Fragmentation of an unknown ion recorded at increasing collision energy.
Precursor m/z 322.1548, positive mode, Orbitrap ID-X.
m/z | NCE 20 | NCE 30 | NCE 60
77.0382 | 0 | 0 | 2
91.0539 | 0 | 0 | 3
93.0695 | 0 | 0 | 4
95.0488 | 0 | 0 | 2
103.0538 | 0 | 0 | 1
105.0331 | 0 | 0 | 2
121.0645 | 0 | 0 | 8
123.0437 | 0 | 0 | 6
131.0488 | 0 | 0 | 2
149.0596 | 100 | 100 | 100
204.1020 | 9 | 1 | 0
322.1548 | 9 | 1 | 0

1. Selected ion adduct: [M+H]+
2. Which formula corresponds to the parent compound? C19H19N3O2
3. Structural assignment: c1cc2c(cc1CN1CC(n3cnc4ccccc43)C1)OCCO2
